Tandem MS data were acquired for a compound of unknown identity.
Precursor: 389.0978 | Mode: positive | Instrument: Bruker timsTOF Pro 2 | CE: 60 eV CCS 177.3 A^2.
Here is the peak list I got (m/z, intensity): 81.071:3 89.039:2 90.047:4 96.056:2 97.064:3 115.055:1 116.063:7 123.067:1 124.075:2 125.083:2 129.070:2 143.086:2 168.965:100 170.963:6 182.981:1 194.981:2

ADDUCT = [M+H]+
FORMULA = C18H21BrN4O
NAME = 7-[1-(3-bromophenyl)cyclohexanecarbonyl]-5H,6H,7H,8H-[1,2,4]triazolo[1,5-a]pyrazine
SMILES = O=C(N1CCn2ncnc2C1)C1(c2cccc(Br)c2)CCCCC1
